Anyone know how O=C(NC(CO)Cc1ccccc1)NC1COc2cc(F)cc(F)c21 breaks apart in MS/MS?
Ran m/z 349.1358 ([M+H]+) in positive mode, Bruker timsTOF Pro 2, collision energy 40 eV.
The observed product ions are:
# abundant [30-100%]
91.0545 [C7H7+]	117.0704 [C9H9+]
# less abundant [5-30%]
127.0357 [C7H5F2+]	155.0308 [C8H5F2O+]	152.1073 [C9H14NO+]	105.0706	134.0969 [C9H12N+]
# low abundance [0-5%]
115.0549
Collision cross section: 175.8
